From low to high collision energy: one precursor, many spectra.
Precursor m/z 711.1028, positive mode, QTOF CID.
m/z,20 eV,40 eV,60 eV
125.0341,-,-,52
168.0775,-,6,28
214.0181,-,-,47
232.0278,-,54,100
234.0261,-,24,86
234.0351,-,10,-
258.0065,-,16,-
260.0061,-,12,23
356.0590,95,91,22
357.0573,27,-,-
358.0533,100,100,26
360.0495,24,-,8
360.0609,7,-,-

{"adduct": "[2M+H]+", "fragments": "258.0065 C12H5ClN3O2+; 214.0181 C10H10Cl2N+; 168.0775 C7H10N3O2+", "formula": "C15H15Cl2N3O3", "smiles": "Cc1cc(NC(=O)N2CCOC(c3ccc(Cl)c(Cl)c3)C2)no1"}
